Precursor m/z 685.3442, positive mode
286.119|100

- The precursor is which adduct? [2M+H]+
- Neutral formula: C18H22N4O3
- Resolved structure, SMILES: COc1ccc(NC(=O)c2cc(C(C)C)[nH]n2)c(C(=O)NC2CC2)c1
- Which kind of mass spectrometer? Bruker timsTOF Pro 2
- Which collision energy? 40 eV
- CCS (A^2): 286.8
